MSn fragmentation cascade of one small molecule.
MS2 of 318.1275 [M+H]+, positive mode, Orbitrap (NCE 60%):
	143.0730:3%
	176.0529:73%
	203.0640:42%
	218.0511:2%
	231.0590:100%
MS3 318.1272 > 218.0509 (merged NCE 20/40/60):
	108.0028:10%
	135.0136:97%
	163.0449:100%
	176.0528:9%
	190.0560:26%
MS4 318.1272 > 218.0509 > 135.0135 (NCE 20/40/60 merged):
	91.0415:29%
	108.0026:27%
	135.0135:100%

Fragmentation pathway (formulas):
C16H20N3O2S+ -(C5H10NO)-> C11H10N2OS+
Q: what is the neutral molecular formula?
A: C16H19N3O2S
Q: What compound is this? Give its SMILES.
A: Nc1nc2sc3c(c2cc1C(=O)N1CCOCC1)CCCC3
Q: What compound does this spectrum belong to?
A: (2-amino-5,6,7,8-tetrahydro[1]benzothieno[2,3-b]pyridin-3-yl)(morpholin-4-yl)methanone
